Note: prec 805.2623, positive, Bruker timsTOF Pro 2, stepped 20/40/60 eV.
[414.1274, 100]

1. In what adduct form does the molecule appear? [2M+Na]+
2. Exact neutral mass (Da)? 391.1368
3. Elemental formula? C17H16F3N7O
4. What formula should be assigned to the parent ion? C34H32F6N14NaO2+
